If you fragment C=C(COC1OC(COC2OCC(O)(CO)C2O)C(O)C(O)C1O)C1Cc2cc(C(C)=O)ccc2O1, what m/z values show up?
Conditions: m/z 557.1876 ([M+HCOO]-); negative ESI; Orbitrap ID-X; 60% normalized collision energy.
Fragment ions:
> 30 % | 59.014; 99.008; 148.053; 189.092; 217.086
5–30 % | 71.014; 73.029; 89.024; 201.091
